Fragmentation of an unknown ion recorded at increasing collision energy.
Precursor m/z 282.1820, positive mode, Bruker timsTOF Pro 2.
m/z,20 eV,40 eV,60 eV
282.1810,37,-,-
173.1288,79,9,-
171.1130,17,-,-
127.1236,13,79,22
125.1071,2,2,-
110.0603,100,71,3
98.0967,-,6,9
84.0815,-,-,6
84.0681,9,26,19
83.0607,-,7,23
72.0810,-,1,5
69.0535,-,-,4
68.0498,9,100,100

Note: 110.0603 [C6H8NO+] is the top peak at low CE, replaced by 68.0498 [C4H6N+] once the energy is high.
ADDUCT	[M+H]+
FORMULA	C14H23N3O3
SMILES	CCC(C(=O)O)N1CCN(Cc2c(C)noc2C)CC1
